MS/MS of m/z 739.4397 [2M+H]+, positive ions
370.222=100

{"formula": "C20H27N5O2", "fragments": "370.222 C20H28N5O2+", "rdbe": "10", "instrument": "Bruker timsTOF Pro 2", "collision_energy": "20 eV", "ccs": "262.8"}
